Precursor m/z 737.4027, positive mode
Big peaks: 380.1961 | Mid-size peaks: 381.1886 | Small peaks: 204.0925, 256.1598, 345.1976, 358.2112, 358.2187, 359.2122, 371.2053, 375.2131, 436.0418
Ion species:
[2M+Na]+
What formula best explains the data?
C20H27N3O3
Precursor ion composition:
C40H54N6NaO6+
Instrument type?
Bruker timsTOF Pro 2
Energy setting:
stepped 20/40/60 eV
CCS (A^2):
265.0
